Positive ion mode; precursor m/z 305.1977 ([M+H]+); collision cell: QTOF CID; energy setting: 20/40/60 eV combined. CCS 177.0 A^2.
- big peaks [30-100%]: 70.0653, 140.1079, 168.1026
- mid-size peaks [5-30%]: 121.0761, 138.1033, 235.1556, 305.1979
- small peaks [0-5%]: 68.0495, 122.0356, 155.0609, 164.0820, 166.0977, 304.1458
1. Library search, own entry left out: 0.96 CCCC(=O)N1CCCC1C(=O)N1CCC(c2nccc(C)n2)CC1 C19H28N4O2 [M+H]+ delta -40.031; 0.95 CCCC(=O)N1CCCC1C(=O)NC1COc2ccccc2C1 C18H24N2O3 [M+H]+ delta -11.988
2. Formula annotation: C16H24N4O2
3. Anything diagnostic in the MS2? 70.0653 = pyrrolinium (proline/pyrrolidine immonium)
4. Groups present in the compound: amide; pyrrolidine; pyrazole
5. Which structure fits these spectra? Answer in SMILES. CC(C)C(=O)N1CCCC1C(=O)Nc1cnn2c1CCCC2
6. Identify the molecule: 1-(2-methylpropanoyl)-N-{4H,5H,6H,7H-pyrazolo[1,5-a]pyridin-3-yl}pyrrolidine-2-carboxamide
